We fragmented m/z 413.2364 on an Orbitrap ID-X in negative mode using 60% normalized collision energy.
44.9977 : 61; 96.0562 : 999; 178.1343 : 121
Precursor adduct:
[M+HCOO]-
Exact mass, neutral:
368.2388
Formula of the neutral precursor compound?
C19H30F2N4O
Assign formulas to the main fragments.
178.1343 C10H16N3-, 96.0562 C4H6N3-
Identify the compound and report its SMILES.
Cc1cn(C2CCCCC2)nc1NC(=O)NC(C)C1CCC(F)(F)CC1
